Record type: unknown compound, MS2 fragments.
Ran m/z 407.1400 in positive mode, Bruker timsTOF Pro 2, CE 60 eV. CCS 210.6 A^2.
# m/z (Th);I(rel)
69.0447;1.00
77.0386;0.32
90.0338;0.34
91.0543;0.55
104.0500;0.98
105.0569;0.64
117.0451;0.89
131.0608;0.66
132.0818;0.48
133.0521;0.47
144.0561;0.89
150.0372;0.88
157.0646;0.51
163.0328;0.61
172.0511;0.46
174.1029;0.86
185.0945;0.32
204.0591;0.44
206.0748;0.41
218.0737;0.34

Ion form [M+H]+; neutral M computed as 407.1400 - 1.0073 = 406.1327.
Mass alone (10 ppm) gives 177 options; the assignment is C19H18N8OS, error +0.7 ppm, RDBE 15.
Major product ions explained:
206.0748 C10H12N3S+, loss of C9H7N5O
204.0591 C10H10N3S+, loss of C9H9N5O
174.1029 C10H12N3+, loss of C9H7N5OS
150.0372 C8H8NS+, loss of C11H11N7O
105.0569 C7H7N+, loss of C12H12N7OS
104.0500 C7H6N+, loss of C12H13N7OS
91.0543 C7H7+, loss of C12H12N8OS
Conclusion: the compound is c1cc(-n2c(C)nnc2SCC(=O)Nc2ccc(-n3cnnn3)cc2)ccc1C, formula C19H18N8OS.
Some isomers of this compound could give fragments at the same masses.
